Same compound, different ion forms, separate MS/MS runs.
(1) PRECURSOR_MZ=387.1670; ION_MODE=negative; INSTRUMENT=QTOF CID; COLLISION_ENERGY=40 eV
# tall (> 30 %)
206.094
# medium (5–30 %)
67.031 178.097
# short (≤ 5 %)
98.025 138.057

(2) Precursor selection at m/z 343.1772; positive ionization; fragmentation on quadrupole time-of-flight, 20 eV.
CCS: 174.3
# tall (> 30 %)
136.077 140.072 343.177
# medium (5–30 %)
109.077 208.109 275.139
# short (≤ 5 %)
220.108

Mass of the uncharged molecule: 342.1688 from 387.1670 as [M+HCOO]-, 342.1699 from 343.1772 as [M+H]+.
Which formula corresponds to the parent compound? C18H22N4O3. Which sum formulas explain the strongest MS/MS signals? from the [M+HCOO]- precursor, 206.094 C10H12N3O2-, 178.097 C9H12N3O-, 67.031 C3H3N2-. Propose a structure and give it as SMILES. n1cccn1CCCNC(=O)C1CC(=O)N(c2ccc(OC)cc2)C1. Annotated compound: 1-(4-methoxyphenyl)-5-oxo-N-[3-(1H-pyrazol-1-yl)propyl]pyrrolidine-3-carboxamide.
